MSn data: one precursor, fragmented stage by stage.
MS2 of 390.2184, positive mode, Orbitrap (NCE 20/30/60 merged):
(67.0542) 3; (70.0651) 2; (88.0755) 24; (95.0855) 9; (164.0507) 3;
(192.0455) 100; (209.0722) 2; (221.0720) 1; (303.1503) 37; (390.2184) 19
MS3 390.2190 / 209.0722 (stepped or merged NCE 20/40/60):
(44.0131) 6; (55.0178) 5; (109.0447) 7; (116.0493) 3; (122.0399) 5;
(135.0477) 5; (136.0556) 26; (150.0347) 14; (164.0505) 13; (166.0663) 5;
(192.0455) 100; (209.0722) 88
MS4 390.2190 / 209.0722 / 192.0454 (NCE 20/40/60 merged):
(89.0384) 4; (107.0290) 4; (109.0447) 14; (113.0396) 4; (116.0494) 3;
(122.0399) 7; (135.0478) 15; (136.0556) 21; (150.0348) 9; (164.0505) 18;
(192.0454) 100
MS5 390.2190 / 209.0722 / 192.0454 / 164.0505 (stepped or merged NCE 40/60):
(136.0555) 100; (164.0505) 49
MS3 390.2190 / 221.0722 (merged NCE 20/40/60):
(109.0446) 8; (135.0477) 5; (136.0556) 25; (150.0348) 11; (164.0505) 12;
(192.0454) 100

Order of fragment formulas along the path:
C21H29FN3O3+, minus C11H19NO gives C10H10FN2O2+, minus H3N gives C10H7FNO2+, minus CO gives C9H7FNO+
C21H29FN3O3+, minus C10H19NO gives C11H10FN2O2+
{"adduct": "[M+H]+", "formula": "C21H28FN3O3", "smiles": "O=C1CCc2cc(C(=O)NCC3(N4CCOCC4)CCCCC3)c(F)cc2N1"}
